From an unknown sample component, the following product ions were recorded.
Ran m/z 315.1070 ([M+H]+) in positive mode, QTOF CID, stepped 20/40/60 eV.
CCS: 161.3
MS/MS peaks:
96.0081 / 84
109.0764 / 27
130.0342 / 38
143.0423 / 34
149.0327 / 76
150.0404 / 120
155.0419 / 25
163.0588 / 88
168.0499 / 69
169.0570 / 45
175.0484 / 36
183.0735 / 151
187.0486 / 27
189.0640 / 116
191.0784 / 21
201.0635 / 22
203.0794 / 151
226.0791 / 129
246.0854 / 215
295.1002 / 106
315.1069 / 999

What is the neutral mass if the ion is [M+H]+? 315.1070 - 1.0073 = 314.0997 Da.
Mass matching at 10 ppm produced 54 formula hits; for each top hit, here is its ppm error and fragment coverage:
C14H17F2N2O2P +0.5 ppm, 94%
C8H19FN6O2S2 +0.7 ppm, 95%
C13H13F3N4O2 +2.1 ppm, 100%
C11H10N10O2 +2.9 ppm, 93%
C10H14N6O6 +7.1 ppm, 92%
Fragments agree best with C13H13F3N4O2, which has 8 rings plus double bonds and a +2.1 ppm error.
Assign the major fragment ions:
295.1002 C13H13F2N4O2+, loss of hydrogen fluoride (FH)
246.0854 C10H11F3N3O+, loss of C3H3NO
226.0791 C10H10F2N3O+, loss of C3H4FNO
203.0794 C9H10F3N2+, loss of C4H4N2O2
189.0640 C8H8F3N2+, loss of C5H6N2O2
150.0404 C5H5F3N2+, loss of C8H9N2O2
96.0081 C4H2NO2+, loss of C9H12F3N3
All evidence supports C13H13F3N4O2 with the connectivity O=C(NCC1CCc2nc(C(F)(F)F)cn2C1)c1ccon1.
